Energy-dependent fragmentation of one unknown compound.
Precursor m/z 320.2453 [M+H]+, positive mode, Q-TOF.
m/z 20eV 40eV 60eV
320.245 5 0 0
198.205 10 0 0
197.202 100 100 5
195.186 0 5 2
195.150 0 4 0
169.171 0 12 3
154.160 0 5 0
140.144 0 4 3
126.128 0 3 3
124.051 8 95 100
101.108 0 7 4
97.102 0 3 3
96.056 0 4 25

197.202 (C12H25N2+) is most intense at low collision energy but is overtaken by 124.051 (C5H6N3O+) at high collision energy.
Question: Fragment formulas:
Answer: 197.202 C12H25N2+; 169.171 C10H21N2+; 124.051 C5H6N3O+; 96.056 C4H6N3+
Question: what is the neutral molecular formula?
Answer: C17H29N5O
Question: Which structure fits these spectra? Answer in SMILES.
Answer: Cn1ccc(NC(=O)N2CCCN(CC3CCCCC3)CC2)n1
